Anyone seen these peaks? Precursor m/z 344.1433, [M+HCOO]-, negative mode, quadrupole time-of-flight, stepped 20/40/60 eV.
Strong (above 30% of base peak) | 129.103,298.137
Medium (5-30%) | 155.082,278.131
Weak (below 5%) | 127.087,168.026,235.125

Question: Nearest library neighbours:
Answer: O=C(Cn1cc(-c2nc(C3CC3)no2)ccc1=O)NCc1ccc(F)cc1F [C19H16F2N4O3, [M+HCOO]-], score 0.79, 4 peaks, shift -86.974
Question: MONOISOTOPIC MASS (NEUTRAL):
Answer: 299.1445
Question: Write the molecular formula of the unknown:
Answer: C14H19F2N3O2
Question: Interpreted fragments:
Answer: 298.137 C14H18F2N3O2-; 278.131 C14H17FN3O2-; 155.082 C7H11N2O2-; 129.103 C6H13N2O-
Question: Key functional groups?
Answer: amide; urea; benzene ring; aryl fluoride
Question: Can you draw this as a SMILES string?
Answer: C(C)(C)CNC(=O)CNC(=O)NCc1cc(F)ccc1F
